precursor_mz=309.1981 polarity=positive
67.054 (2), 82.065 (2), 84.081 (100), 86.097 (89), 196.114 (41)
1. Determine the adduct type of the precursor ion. [M+H]+
2. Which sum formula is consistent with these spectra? C17H25FN2O2
3. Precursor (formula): C17H26FN2O2+
4. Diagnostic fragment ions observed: 86.097 = leucine/isoleucine immonium, 84.081 = tetrahydropyridinium (piperidine type)
5. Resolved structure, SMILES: c1(F)ccc(OC2CCN(C(=O)C(N)CC(C)C)CC2)cc1
6. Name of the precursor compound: (2S)-2-amino-1-[4-(4-fluorophenoxy)piperidin-1-yl]-4-methylpentan-1-one
7. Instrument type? Bruker timsTOF Pro 2
8. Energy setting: 40 eV
9. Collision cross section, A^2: 180.3
